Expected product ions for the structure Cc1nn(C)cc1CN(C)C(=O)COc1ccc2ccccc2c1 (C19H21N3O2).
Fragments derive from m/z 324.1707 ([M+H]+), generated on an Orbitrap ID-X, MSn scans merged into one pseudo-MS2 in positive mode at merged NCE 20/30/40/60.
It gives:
add_peak(42.0338, 28)
add_peak(44.0494, 5)
add_peak(53.0259, 3)
add_peak(68.0493, 30)
add_peak(69.0569, 7)
add_peak(109.0758, 100)
add_peak(110.0834, 7)
add_peak(124.0864, 3)
add_peak(129.0696, 4)
add_peak(138.1022, 10)
add_peak(145.0646, 3)
add_peak(155.0601, 4)
add_peak(157.0646, 7)
add_peak(185.0598, 4)
add_peak(228.1021, 6)
add_peak(324.1708, 16)
